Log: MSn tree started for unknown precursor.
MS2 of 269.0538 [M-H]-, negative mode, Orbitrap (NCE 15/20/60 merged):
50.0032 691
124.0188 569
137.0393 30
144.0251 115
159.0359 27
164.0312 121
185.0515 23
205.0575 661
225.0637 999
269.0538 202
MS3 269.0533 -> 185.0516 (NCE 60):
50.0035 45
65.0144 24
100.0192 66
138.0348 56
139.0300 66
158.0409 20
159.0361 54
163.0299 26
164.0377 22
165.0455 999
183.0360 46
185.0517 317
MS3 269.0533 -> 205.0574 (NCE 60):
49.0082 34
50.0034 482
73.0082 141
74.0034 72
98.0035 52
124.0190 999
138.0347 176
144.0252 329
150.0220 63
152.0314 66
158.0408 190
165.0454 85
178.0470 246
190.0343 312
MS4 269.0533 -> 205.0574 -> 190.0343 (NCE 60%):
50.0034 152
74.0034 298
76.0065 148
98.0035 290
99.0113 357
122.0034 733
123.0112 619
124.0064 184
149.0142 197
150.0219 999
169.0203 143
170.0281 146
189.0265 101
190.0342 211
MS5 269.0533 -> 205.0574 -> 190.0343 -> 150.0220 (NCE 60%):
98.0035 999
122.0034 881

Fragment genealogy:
C12H8F3N2O2- -(CH2F2O2)-> C11H6FN2-
C12H8F3N2O2- -(CHFO2)-> C11H7F2N2- -(CH3)-> C10H4F2N2- -(F2H2)-> C10H2N2-
{"formula": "C12H9F3N2O2", "smiles": "Cc1nn(-c2cccc(F)c2)c(C(F)F)c1C(=O)O"}
